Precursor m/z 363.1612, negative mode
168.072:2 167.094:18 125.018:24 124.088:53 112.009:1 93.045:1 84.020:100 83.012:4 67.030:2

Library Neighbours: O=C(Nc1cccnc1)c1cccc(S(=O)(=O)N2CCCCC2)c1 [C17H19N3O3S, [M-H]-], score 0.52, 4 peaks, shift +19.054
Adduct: [M-H]-
Formula: C16H24N6O2S
Smiles: Cc1nc(CC(C)C)c(NC(=O)N2CCC(n3cn[nH]c3=O)CC2)s1
Instrument: Bruker timsTOF Pro 2
Collision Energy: 60 eV
Ccs: 192.4
